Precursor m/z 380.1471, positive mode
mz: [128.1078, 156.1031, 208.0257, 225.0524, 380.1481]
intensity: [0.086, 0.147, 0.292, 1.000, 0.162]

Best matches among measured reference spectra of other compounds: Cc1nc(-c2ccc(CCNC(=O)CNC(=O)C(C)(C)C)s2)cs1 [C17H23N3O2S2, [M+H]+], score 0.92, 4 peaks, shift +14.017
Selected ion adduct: [M+H]+
Which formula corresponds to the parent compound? C18H25N3O2S2
How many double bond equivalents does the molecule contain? 8
Q: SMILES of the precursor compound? Cc1nc(-c2ccc(CCNC(=O)C(C)NC(=O)C(C)(C)C)s2)cs1
MS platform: Bruker timsTOF Pro 2
CE: 20 eV
Collision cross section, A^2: 184.3
